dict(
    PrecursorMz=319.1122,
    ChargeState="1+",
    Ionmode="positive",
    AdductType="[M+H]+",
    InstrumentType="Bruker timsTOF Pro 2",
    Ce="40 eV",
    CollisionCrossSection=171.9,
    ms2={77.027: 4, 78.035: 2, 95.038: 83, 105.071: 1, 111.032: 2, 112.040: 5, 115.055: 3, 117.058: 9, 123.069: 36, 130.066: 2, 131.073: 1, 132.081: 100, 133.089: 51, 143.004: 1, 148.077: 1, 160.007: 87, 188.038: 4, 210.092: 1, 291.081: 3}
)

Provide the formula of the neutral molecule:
C16H18N2O3S
Precursor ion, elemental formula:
C16H19N2O3S+
Compound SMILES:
CCOc1ccc(S(=O)(=O)N2CCCc3ccccc32)cn1
